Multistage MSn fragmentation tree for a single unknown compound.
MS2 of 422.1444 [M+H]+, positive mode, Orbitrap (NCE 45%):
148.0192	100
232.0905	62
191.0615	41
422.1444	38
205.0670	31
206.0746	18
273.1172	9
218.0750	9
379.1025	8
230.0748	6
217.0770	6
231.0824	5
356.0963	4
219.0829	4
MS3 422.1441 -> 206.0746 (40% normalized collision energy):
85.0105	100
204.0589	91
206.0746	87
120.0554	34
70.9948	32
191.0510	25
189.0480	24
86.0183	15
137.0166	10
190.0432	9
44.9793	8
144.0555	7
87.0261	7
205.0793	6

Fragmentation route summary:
C22H21FN5OS+ -(C12H9FN2O)-> C10H12N3S+
So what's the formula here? C22H20FN5OS
Give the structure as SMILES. Fc1cc(C#N)ccc1C(=O)N1CCN(c2ccc(-c3nc(CC)cs3)cn2)CC1
Which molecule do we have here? 4-({4-[5-(4-ETHYL-1,3-THIAZOL-2-YL)-2-PYRIDYL]PIPERAZINO}CARBONYL)-3-FLUOROBENZONITRILE
